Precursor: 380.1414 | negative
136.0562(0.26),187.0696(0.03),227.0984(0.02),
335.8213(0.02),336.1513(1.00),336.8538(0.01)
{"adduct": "[M-H]-", "formula": "C21H20FN3O3", "fragments": "336.1513 C20H19FN3O-, 136.0562 C8H7FN-", "smiles": "O=C(O)C(c1ccc(F)cc1)N1CCC(c2nc(-c3ccccc3)no2)CC1", "instrument": "Bruker timsTOF Pro 2", "collision_energy": "20 eV", "ccs": "226.9"}
